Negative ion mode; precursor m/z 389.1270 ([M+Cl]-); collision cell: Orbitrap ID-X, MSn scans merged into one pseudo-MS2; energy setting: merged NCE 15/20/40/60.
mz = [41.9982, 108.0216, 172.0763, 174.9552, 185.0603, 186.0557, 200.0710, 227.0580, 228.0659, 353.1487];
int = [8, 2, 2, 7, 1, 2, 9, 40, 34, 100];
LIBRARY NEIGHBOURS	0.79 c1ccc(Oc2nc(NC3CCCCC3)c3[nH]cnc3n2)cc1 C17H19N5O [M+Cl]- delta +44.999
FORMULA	C20H22N2O4
PRECURSOR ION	C20H22ClN2O4-
CLASS	Benzene and substituted derivatives / Biphenyls and derivatives
GROUPS	amide; phenol; carbamate; benzene ring
SMILES	C1(NC(=O)Oc2ccc(O)c(-c3cccc(C(N)=O)c3)c2)CCCCC1
